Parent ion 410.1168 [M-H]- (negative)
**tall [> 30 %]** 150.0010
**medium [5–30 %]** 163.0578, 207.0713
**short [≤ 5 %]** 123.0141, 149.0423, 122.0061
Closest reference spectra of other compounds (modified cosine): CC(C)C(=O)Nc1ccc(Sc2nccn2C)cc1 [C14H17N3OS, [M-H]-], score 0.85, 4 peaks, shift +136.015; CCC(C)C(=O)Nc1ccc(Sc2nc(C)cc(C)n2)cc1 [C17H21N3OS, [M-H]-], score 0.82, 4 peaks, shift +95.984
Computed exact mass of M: 411.1253
Best-fit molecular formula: C21H21N3O4S
Which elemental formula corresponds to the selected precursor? C21H20N3O4S-
Ring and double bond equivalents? 13
Enter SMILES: CCCCC(=O)Nc1ccc(SCc2nnc(-c3ccc4c(c3)OCO4)o2)cc1
Assigned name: N-[4-({[5-(2H-1,3-BENZODIOXOL-5-YL)-1,3,4-OXADIAZOL-2-YL]METHYL}SULFANYL)PHENYL]PENTANAMIDE
MS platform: Orbitrap ID-X
Collision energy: NCE 60%
